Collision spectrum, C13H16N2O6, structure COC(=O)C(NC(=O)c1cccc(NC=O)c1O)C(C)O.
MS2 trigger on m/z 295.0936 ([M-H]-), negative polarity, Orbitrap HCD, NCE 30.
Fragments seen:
BEGIN PEAKS
251.0662=22
223.0716=38
219.0403=6
191.0457=11
175.0509=6
147.0561=100
120.0452=10
119.0612=37
117.0456=16
END PEAKS
